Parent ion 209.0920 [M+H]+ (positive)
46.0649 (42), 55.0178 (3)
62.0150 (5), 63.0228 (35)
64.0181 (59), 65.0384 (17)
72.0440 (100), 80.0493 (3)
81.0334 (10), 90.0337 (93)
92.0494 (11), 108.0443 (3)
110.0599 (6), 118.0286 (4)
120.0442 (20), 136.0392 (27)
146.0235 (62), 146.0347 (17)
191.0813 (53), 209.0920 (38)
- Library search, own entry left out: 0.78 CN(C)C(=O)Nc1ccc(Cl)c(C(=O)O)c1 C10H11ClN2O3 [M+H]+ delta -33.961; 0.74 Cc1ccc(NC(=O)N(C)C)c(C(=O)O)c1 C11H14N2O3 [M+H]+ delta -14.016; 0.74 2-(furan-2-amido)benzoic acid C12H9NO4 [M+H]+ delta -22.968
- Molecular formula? C10H12N2O3
- Key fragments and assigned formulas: 191.0813 C10H11N2O2+, 146.0235 C8H4NO2+, 136.0392 C7H6NO2+, 120.0442 C7H6NO+, 92.0494 C6H6N+, 90.0337 C6H4N+, 72.0440 C3H6NO+, 46.0649 C2H8N+
- List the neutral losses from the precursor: H2O (water) to 191.0813
- Degree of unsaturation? 6
- 2D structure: CN(C)C(=O)Nc1cccc(C(=O)O)c1
- Instrument: Orbitrap ID-X, MSn scans merged into one pseudo-MS2
- Energy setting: stepped or merged NCE 20/30/40/60
